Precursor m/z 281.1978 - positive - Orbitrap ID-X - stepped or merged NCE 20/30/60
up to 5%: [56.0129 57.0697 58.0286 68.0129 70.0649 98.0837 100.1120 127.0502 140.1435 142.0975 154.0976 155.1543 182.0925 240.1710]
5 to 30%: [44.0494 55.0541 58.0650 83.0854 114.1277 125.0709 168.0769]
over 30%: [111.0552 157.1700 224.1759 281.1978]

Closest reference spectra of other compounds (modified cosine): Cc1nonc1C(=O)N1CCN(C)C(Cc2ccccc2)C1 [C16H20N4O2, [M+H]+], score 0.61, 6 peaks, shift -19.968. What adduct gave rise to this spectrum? [M+H]+. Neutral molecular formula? C14H24N4O2. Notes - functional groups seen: amide, tertiary amine, piperazine. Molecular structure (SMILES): Cc1nonc1CC(=O)N1CCN(C)CC1CC(C)C.
